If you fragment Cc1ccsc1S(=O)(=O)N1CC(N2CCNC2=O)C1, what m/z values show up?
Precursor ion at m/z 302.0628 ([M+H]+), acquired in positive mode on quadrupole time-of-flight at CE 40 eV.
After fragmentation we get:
strong (>30%): 99.0557 [C4H7N2O+] 113.0061 113.0713 [C5H9N2O+] 160.9730 [C5H5O2S2+]
medium (5-30%): 70.0289 [C3H4NO+] 70.0654 [C4H8N+] 71.0605 [C3H7N2+] 80.0494 [C5H6N+] 82.0652 [C5H8N+] 85.0107 [C4H5S+] 85.0758 [C4H9N2+] 87.0552 [C3H7N2O+] 97.0109 [C5H5S+] 125.0714 [C6H9N2O+] 141.0906 162.9685
weak (<5%): 97.0761 [C5H9N2+] 111.0263 112.0631 [C5H8N2O+] 119.0733
Ion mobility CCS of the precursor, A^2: 160.7
